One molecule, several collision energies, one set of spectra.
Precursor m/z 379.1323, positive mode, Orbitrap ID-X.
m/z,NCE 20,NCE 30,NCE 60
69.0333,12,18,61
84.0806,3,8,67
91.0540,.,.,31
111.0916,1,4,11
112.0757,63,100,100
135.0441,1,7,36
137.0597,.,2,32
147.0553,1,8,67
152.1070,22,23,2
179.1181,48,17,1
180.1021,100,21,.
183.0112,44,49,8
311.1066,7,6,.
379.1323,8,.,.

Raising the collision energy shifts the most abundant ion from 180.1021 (C10H14NO2+) to 112.0757 (C6H10NO+).
1. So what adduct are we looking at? [M+H]+
2. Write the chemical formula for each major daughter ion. 183.0112 C8H7O3S+; 180.1021 C10H14NO2+; 179.1181 C10H15N2O+; 152.1070 C9H14NO+; 147.0553 C8H7N2O+; 137.0597 C8H9O2+; 135.0441 C8H7O2+; 112.0757 C6H10NO+
3. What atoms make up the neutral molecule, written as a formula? C18H22N2O5S
4. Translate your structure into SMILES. C1COc2ccc(S(=O)(=O)NC(=O)C3CCN(C(=O)C4CC4)CC3)cc21
